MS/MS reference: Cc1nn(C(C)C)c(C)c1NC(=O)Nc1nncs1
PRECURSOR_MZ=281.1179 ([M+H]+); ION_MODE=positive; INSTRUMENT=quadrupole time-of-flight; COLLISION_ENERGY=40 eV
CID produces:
69.045[4],95.061[26],102.013[6],112.087[16],121.040[4],123.043[2],138.066[100],154.134[5],180.114[6]
CCS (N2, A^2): 168.8
